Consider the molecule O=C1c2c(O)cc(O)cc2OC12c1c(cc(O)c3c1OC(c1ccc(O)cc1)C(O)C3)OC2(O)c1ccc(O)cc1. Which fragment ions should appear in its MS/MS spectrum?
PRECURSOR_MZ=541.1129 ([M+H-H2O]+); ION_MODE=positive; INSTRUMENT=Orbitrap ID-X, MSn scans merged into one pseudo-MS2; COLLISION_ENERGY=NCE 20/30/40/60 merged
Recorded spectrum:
# S, above 30% of base peak
405.061 [C22H13O8+]
# M, 5-30%
121.028 [C7H5O2+]	363.050 [C20H11O7+]	107.049 [C7H7O+]	283.060 [C16H11O5+]	281.045 [C16H9O5+]	435.072 [C23H15O9+]	307.061 [C18H11O5+]	541.113 [C30H21O10+]	295.060 [C17H11O5+]	407.077 [C22H15O8+]	377.066 [C21H13O7+]	65.039 [C5H5+]	309.040 [C17H9O6+]	321.039 [C18H9O6+]
